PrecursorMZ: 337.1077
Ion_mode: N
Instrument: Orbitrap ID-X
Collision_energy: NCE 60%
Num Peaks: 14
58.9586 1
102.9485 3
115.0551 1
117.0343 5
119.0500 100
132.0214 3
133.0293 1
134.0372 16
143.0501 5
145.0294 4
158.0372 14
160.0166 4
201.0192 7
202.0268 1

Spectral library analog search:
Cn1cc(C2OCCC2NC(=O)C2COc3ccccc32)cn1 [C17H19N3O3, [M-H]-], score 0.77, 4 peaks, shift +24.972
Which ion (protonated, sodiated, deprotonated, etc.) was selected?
[M-H]-
What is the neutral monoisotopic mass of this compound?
338.1154
Formulas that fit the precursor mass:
C20H18O5 (-1.3 ppm), C21H19FOS (+2.7 ppm), C10H20Cl2N8O (+3.7 ppm); 39 CHNOPSFCl formulas within 5 ppm
Elemental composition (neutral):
C20H18O5
What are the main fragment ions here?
201.0192 C11H5O4-, 158.0372 C10H6O2-, 143.0501 C10H7O-, 134.0372 C8H6O2-, 119.0500 C8H7O-
What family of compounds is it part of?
Diarylheptanoids / Linear diarylheptanoids
Identify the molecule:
Demethoxycurcumin
Proposed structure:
COc1cc(C=CC(=O)CC(=O)C=Cc2ccc(O)cc2)ccc1O
Which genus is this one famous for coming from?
Curcuma
